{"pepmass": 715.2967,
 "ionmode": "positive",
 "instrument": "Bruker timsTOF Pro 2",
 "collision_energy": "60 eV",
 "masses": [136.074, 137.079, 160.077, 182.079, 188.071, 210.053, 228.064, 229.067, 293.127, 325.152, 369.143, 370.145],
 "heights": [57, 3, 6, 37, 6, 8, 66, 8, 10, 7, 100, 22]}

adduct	[2M+Na]+
formula	C18H22N2O5
smiles	COCC1(C(=O)O)CCCN1C(=O)CN1C(=O)CCc2ccccc21
